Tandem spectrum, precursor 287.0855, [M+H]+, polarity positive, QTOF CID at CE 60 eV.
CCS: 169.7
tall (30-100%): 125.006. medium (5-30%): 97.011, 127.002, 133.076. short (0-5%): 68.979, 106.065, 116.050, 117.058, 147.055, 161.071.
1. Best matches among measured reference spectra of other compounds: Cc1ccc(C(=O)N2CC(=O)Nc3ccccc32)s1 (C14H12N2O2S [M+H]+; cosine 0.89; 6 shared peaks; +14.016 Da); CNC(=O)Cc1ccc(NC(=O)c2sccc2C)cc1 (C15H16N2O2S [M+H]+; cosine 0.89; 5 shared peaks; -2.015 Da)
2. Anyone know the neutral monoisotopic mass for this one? 286.0776
3. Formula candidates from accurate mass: C12H15FN2O3S (-1.8 ppm), C15H14N2O2S (+2.2 ppm), C14H19ClO2S (-4.2 ppm), C17H15ClO2 (+7.6 ppm); 43 CHNOPSFCl formulas within 10 ppm
4. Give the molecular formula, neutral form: C15H14N2O2S
5. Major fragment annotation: 161.071 C9H9N2O+; 133.076 C8H9N2+; 125.006 C6H5OS+; 106.065 C7H8N+; 97.011 C5H5S+
6. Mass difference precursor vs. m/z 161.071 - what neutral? C6H6OS
7. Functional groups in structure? amide, lactam, benzene ring, thiophene
8. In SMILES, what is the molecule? Cc1ccc(C(=O)Nc2ccc3c(c2)CCC(=O)N3)s1
